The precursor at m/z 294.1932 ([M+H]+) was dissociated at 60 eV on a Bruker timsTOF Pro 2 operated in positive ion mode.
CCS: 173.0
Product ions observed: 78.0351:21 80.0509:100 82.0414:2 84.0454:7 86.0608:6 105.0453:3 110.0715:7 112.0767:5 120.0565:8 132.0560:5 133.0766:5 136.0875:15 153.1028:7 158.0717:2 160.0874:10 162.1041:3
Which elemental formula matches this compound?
C14H23N5O2
Moieties:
amide, methoxy, tertiary amine, pyrrolidine
Any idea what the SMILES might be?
CCNC(=O)CN1CC(OC)CC1c1nc(C2CC2)n[nH]1
